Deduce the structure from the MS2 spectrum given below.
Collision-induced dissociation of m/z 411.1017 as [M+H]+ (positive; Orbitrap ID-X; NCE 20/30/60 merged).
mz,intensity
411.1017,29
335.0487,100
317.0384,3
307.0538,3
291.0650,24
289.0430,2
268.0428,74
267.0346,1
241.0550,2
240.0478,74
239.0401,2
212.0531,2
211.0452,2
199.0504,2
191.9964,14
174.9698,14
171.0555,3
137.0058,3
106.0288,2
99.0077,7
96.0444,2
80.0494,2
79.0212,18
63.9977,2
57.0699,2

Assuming [M+H]+, what neutral mass results? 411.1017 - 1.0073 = 410.0944 Da.
Within 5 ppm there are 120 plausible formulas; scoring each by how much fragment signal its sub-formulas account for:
C13H20ClFN6O4S +1.2 ppm, 82%
C12H20FN6O5PS +1.6 ppm, 92%
C21H18N2O5S +1.9 ppm, 100%
The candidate C21H18N2O5S wins on explained fragment intensity; error +1.9 ppm, RDBE 14.
Breaking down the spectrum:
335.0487 C18H11N2O3S+, loss of C3H8O2
307.0538 C17H11N2O2S+, loss of C4H8O3
268.0428 C15H10NO2S+, loss of C6H9NO3
240.0478 C14H10NOS+, loss of C7H9NO4
99.0077 C4H3O3+, loss of C17H16N2O2S
Each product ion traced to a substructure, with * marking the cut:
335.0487 *C(=O)C1=C(N)Oc2c(c(=O)sc3ccccc23)C1c1cccnc1
307.0538 *C1=C(N)Oc2c(c(=O)sc3ccccc23)C1c1cccnc1
268.0428 *Oc1c(C(*)c2cccnc2)c(=O)sc2ccccc12
The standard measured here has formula C21H18N2O5S and structure COCCOC(=O)C1=C(N)Oc2c(c(=O)sc3ccccc23)C1c1cccnc1.
